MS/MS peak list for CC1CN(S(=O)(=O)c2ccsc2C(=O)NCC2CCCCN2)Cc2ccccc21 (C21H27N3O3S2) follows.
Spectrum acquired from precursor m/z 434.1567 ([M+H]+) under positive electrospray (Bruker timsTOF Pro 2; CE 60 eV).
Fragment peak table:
m/z	Abundance
287.0532	56
174.9525	78
146.0972	56
144.0816	54
131.0862	23
110.9909	20
98.0975	100
81.0710	30
Collision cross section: 197.4
